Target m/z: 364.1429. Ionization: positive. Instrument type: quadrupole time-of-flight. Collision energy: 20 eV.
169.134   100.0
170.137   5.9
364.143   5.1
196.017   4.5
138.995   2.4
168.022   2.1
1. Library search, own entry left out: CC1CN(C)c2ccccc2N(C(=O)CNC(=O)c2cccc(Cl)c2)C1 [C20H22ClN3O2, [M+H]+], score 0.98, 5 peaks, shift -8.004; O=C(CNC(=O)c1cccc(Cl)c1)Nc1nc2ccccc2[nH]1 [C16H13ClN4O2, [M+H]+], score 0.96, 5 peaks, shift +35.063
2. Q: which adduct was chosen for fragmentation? [M+H]+
3. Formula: C18H22ClN3O3
4. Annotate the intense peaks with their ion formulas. 196.017 C9H7ClNO2+; 169.134 C9H17N2O+
5. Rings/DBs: 9
6. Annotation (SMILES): O=C(NCC(=O)N1CCC(N2CCCC2=O)CC1)c1cccc(Cl)c1
